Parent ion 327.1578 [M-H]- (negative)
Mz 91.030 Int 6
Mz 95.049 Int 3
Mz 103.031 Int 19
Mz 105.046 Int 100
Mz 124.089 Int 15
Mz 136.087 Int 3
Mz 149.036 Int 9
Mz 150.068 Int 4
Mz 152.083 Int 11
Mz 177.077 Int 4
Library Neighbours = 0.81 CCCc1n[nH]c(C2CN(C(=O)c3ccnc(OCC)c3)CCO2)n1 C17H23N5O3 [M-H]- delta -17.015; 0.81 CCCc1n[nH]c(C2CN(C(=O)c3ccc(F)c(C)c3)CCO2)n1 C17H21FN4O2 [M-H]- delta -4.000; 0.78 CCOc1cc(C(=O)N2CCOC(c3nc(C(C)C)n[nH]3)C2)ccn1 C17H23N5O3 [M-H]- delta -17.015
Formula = C16H20N6O2
Precursor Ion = C16H19N6O2-
Smiles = N#Cc1cc(C(=O)N2CCOC(c3nc(CCC)n[nH]3)C2)n(C)c1
Instrument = Bruker timsTOF Pro 2
Collision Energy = 40 eV
Ccs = 179.0
